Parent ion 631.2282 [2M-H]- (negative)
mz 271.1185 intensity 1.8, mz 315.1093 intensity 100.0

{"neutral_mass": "316.1172", "formula": "C15H16N4O4", "fragments": "315.1093 C15H15N4O4-", "instrument": "Bruker timsTOF Pro 2", "collision_energy": "20 eV", "ccs": "237.6"}
